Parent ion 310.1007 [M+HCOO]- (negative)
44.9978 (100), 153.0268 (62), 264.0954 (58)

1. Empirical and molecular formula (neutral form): C13H13F2N3O
2. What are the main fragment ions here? 264.0954 C13H12F2N3O-; 153.0268 C7H3F2N2-
3. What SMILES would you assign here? O=C(CCn1cnc2cc(F)c(F)cc21)NC1CC1
4. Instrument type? Orbitrap ID-X
5. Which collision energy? merged NCE 15/20/60
